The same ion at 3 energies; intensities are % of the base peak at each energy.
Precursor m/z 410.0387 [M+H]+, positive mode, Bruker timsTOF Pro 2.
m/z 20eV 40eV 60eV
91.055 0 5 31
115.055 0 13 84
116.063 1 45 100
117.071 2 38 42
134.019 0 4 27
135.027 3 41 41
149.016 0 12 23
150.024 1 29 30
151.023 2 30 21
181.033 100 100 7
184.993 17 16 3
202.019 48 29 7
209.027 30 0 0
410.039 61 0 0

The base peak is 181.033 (C9H9O2S+) when the collision energy is low and 116.063 (C9H8+) when it is high.
FRAGMENTS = 209.027 C10H9O3S+; 202.019 C9H10Cl2N+; 184.993 C9H7Cl2+; 181.033 C9H9O2S+; 151.023 C8H7OS+; 150.024 C4H8NO3S+; 149.016 C9H6Cl+; 135.027 C8H7S+
FORMULA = C19H17Cl2NO3S
SMILES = O=C(NC1(c2c(Cl)cccc2Cl)CC1)C1CCS(=O)(=O)c2ccccc21
